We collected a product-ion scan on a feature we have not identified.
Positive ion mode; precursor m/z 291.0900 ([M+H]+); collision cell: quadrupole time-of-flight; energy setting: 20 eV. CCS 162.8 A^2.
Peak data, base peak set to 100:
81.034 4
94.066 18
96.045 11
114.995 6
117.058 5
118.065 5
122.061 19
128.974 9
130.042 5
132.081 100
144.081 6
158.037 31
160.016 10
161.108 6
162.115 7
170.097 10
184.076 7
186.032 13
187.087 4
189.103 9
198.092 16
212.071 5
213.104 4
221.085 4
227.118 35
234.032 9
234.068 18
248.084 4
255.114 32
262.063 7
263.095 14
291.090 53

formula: C15H15ClN2O2
groups: amide; tertiary amine; benzene ring; furan; aryl chloride
smiles: C1c2ccccc2N(C(=O)c2ccc(Cl)o2)CCN1C
